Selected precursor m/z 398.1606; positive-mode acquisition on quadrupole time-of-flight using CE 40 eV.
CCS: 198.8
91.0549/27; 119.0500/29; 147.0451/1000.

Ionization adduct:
[M+H]+
Formulas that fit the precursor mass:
C10H21ClF5N9 (+1.2 ppm), C22H23NO6 (+2.0 ppm), C15H21ClFN9O (-2.1 ppm), C12H21F6N5O3 (-3.9 ppm); 107 CHNOPSFCl formulas within 10 ppm
Give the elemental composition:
C22H23NO6
Interpreted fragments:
147.0451 C9H7O2+
Any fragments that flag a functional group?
91.0549 = benzyl/tropylium
Deduced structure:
c12cc(OC)c(OC)cc1CCN(C(=O)c1ccc3c(c1)CCO3)C2CC(=O)O
